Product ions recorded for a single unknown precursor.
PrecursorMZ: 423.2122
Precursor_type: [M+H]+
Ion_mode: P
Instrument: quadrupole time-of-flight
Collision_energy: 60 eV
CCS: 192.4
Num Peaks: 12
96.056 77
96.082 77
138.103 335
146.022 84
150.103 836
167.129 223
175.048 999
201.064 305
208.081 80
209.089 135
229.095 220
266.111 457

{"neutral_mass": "422.2042", "precursor_ion": "C20H26F3N6O+", "fragments": "266.111 C13H14F2N3O+; 229.095 C11H12F3N2+; 209.089 C11H11F2N2+; 201.064 C9H8F3N2+; 175.048 C7H6F3N2+; 167.129 C8H15N4+; 150.103 C8H12N3+; 138.103 C7H12N3+", "formula": "C20H25F3N6O", "rdbe": "10", "groups": "amide; aniline nitrogen; pyridine; piperidine; trifluoromethyl", "smiles": "O=C(NCc1nnc2n1CCCCC2)C1CCN(c2ccc(C(F)(F)F)cn2)CC1"}
